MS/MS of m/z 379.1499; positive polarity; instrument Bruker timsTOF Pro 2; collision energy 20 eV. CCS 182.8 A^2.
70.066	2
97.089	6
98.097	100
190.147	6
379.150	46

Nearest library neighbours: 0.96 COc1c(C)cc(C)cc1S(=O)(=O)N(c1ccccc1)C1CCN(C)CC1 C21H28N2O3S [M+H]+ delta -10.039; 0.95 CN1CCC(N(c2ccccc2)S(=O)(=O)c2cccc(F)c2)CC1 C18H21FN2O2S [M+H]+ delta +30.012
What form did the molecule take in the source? [M+H]+
Formula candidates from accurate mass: C10H24ClFN6O6 (-1.0 ppm), C19H23FN2O3S (+3.4 ppm), C9H21F3N8O3S (+4.4 ppm), C12H28FN2O6PS (+9.7 ppm), C17H22F4N2OS (+9.9 ppm); 122 CHNOPSFCl formulas within 10 ppm
What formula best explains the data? C19H23FN2O3S
Write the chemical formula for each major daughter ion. 98.097 C6H12N+; 97.089 C6H11N+
Which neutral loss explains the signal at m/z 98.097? C13H12FNO3S
Which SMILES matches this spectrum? COc1ccc(S(=O)(=O)N(c2ccccc2)C2CCN(C)CC2)cc1F
What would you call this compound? 3-fluoro-4-methoxy-N-(1-methylpiperidin-4-yl)-N-phenylbenzene-1-sulfonamide
